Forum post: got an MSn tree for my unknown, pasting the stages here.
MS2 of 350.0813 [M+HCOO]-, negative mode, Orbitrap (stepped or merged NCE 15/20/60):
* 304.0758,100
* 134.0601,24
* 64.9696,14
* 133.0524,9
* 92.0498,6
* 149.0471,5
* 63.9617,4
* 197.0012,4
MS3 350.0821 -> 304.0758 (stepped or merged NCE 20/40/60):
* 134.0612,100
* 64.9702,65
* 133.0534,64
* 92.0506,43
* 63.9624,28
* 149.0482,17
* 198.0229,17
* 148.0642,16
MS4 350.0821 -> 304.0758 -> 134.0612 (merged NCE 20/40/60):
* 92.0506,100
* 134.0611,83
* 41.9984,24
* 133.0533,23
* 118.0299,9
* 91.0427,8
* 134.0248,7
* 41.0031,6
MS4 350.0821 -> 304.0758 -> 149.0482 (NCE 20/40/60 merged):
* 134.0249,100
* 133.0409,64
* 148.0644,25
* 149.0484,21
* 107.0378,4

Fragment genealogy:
C15H16N3O5S- -(CH2O2)-> C14H14N3O3S- -(C6H6N2O2S)-> C8H8NO-
Question: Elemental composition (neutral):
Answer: C14H15N3O3S
Question: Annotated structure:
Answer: CC(=O)Nc1ccc(S(=O)(=O)NCc2cccnc2)cc1
